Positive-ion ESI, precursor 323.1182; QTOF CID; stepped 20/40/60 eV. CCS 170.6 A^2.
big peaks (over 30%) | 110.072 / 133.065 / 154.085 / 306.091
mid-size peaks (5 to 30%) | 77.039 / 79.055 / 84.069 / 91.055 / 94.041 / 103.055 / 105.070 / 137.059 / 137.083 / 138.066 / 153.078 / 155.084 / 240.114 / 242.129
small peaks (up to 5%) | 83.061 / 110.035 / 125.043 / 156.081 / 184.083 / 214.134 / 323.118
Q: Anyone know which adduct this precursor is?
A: [M+H]+
Q: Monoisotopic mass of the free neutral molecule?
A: 322.1100
Q: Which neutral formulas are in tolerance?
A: C9H21F2N2O6P (+1.2 ppm), C14H18N4O3S (+3.0 ppm), C10H22F3N2O2PS (+5.4 ppm); 60 CHNOPSFCl formulas within 10 ppm
Q: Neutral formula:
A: C14H18N4O3S
Q: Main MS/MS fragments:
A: 306.091 C14H16N3O3S+; 110.072 C5H8N3+; 105.070 C8H9+
Q: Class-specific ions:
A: 77.039 = phenyl
Q: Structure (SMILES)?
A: CCn1cc(NS(=O)(=O)c2ccc(C)cc2C)c(C(N)=O)n1
